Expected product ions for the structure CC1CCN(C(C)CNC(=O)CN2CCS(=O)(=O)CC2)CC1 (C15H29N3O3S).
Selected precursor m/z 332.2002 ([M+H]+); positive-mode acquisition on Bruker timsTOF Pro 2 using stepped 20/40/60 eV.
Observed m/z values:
# +++ (30-100%)
148.0437 [C5H10NO2S+], 332.2022 [C15H30N3O3S+]
# ++ (5-30%)
233.0963 [C9H17N2O3S+]
# + (0-5%)
82.0662 [C5H8N+], 100.1131 [C6H14N+], 140.1443 [C9H18N+]
CCS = 182.0
